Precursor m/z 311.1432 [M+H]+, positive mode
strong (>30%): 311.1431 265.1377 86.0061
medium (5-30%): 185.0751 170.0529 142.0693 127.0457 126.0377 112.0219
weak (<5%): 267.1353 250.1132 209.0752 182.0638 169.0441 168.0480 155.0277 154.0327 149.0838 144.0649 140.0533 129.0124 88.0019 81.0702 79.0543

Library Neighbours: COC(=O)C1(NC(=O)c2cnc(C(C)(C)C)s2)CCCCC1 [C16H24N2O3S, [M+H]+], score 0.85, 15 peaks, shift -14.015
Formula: C15H22N2O3S
Neutral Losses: CH2O2 (formic acid (or H2O + CO)) to 265.1377
Smiles: CC(C)(C)c1ncc(C(=O)NC2(C(=O)O)CCCCC2)s1
Name: 1-(2-tert-butyl-1,3-thiazole-5-amido)cyclohexane-1-carboxylic acid
Instrument: Bruker timsTOF Pro 2
Collision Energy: 20/40/60 eV combined
Ccs: 180.7
